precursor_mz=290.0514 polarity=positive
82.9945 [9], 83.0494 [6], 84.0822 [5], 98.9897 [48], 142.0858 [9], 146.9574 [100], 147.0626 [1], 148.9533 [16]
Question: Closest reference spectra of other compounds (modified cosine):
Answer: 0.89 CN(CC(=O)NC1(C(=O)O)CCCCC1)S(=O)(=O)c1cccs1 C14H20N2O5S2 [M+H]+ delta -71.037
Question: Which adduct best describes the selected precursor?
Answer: [M+H]+
Question: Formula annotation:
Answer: C11H15NO4S2
Question: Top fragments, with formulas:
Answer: 146.9574 C4H3O2S2+, 142.0858 C7H12NO2+, 84.0822 C5H10N+, 83.0494 C5H7O+, 82.9945 C4H3S+
Question: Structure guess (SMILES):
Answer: O=S(=O)(c1cccs1)N1CCOC2(CCOC2)C1
Question: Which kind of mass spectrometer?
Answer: Bruker timsTOF Pro 2
Question: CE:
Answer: 40 eV
Question: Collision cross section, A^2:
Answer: 156.6
